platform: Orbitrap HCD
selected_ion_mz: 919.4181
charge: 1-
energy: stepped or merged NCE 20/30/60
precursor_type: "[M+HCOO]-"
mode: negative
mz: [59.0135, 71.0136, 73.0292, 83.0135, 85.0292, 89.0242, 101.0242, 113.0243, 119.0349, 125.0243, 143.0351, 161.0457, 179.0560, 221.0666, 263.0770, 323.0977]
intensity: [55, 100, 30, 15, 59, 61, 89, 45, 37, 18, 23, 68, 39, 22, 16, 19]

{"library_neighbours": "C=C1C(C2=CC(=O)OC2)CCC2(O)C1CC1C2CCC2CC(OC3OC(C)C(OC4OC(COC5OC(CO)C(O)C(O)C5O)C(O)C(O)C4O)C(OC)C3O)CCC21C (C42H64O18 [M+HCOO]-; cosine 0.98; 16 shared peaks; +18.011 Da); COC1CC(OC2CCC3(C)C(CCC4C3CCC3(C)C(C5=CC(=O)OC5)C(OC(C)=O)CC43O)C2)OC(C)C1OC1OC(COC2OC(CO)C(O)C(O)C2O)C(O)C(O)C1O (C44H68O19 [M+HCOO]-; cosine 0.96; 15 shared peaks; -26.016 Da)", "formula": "C42H66O19", "fragments": "161.0457 C6H9O5-; 101.0242 C4H5O3-; 89.0242 C3H5O3-; 85.0292 C4H5O2-; 71.0136 C3H3O2-", "class": "Lipids and lipid-like molecules > Steroids and steroid derivatives > Steroid lactones", "smiles": "COC1C(O)C(OC2CCC3(C)C(CCC4C3CCC35COC6(COC(=O)C6)C3CCC45O)C2)OC(C)C1OC1OC(CO)C(OC2OC(CO)C(O)C(O)C2O)C(O)C1O"}
